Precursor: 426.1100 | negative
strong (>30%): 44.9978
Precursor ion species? [M+HCOO]-
What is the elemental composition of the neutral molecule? C17H21Cl2N5O
Which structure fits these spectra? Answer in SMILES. O=C(NCc1cn(CCc2cc(Cl)ccc2Cl)nn1)C1CCNCC1
Known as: N-({1-[2-(2,5-dichlorophenyl)ethyl]-1H-1,2,3-triazol-4-yl}methyl)piperidine-4-carboxamide
Instrument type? Orbitrap ID-X
Which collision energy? NCE 15/20/60 merged
